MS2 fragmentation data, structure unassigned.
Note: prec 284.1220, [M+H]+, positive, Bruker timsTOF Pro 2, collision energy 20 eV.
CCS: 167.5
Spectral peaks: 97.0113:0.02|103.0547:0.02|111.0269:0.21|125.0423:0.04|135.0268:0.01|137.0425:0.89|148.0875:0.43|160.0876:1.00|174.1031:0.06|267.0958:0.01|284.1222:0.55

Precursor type [M+H]+; M(neutral) = 284.1220 - 1.0073 = 283.1147 Da.
Filtering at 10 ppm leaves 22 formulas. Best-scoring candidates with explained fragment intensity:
C16H17N3S +1.4 ppm, 100%
C13H18FN3OS -2.6 ppm, 100%
C13H15F2N3O2 +5.3 ppm, 56%
C12H17N3O5 -7.4 ppm, 56%
C16H14FN3O +9.3 ppm, 56%
Equal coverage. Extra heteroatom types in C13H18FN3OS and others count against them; C16H17N3S stands (+1.4 ppm, RDBE 10).
Fragment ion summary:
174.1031 C10H12N3+, loss of C6H6S
160.0876 C9H10N3+, loss of C7H8S
148.0875 C8H10N3+, loss of C8H8S
137.0425 C8H9S+, loss of C8H9N3
111.0269 C6H7S+, loss of C10H11N3
Matched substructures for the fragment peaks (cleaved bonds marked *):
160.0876 *CN(*)c1nc(C)cc(C)c1C#N
148.0875 *N(*)c1nc(C)cc(C)c1C#N
137.0425 *CCc1sccc1C(*)C
Conclusion: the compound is CC1c2ccsc2CCN1c1nc(C)cc(C)c1C#N, formula C16H17N3S.
